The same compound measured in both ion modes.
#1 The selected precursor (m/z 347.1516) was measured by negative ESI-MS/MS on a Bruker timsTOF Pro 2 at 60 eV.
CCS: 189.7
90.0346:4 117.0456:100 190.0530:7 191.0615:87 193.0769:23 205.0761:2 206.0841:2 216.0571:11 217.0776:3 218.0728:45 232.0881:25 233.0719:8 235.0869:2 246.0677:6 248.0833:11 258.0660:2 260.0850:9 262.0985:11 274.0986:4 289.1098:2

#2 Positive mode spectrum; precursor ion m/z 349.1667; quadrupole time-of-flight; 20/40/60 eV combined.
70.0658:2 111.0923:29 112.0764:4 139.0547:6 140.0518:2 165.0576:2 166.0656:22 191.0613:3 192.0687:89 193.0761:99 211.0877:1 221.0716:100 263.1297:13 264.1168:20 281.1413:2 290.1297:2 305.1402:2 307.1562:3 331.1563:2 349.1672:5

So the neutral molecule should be 348.1589 from 347.1516 as [M-H]-, 348.1594 from 349.1667 as [M+H]+.
Q: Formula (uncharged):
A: C20H20N4O2
Q: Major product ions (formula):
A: from the [M-H]- precursor, 232.0881 C15H10N3-; 218.0728 C14H8N3-; 193.0769 C13H9N2-; 191.0615 C13H7N2-; 117.0456 C7H5N2-
Q: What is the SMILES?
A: c1(Nc2cccc(C(=O)N3CCNC(=O)CC3C)c2)ccc(C#N)cc1
Q: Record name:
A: 4-{[3-(7-methyl-5-oxo-1,4-diazepane-1-carbonyl)phenyl]amino}benzonitrile
